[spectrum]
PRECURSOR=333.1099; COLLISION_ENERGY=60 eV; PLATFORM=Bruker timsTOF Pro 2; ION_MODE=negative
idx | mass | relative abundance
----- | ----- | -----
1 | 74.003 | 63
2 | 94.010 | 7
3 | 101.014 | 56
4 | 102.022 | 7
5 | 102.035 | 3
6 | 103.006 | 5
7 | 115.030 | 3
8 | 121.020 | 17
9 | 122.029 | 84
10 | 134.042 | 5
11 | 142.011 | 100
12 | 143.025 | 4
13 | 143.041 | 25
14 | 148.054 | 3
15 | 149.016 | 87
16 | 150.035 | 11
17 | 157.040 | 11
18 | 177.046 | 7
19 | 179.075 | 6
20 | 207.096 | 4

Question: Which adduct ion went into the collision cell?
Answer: [M-H]-
Question: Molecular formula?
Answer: C14H20F2N2O3S
Question: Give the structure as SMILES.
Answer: CCCCC(=O)Nc1cc(NS(=O)(=O)CCC)c(F)cc1F
